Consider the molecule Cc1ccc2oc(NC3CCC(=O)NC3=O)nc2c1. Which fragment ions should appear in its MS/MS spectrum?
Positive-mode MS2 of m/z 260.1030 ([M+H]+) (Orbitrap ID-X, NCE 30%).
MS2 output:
```
[215.081, 1.00] (C12H11N2O2+)
[149.071, 0.84] (C8H9N2O+)
[187.086, 0.57] (C11H11N2O+)
[260.103, 0.23] (C13H14N3O3+)
[84.044, 0.06] (C4H6NO+)
[232.108, 0.02] (C12H14N3O2+)
[233.092, 0.02]
```
